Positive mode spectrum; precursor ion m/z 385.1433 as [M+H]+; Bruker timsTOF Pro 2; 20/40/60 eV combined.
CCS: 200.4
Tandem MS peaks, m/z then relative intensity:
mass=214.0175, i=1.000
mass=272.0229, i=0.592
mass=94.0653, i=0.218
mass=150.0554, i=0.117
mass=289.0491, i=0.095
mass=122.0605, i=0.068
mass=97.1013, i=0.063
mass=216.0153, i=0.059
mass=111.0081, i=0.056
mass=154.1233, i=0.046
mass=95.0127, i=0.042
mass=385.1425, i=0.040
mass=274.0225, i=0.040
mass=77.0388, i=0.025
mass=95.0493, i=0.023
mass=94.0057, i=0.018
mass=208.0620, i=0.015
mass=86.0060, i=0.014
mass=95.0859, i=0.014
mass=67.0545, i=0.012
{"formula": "C17H24N2O6S", "smiles": "O=C(COC(=O)c1ccc(S(=O)(=O)NC2CC2)o1)NC1CCCCCC1", "name": "(cycloheptylcarbamoyl)methyl 5-(cyclopropylsulfamoyl)furan-2-carboxylate"}
